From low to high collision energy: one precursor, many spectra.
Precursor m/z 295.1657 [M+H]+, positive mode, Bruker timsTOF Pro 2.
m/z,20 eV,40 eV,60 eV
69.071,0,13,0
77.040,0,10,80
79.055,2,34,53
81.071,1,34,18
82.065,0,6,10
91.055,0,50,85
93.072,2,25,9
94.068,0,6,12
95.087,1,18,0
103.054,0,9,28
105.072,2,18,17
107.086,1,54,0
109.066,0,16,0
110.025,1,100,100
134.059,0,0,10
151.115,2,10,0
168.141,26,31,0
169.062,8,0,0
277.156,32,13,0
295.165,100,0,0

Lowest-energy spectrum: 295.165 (C15H23N2O4+) on top. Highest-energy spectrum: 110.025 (C5H4NO2+) on top.
Chemical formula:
C15H22N2O4
Give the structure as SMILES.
C1CC2(CCOCC2)CN(C(=O)c2nocc2C)C1CO
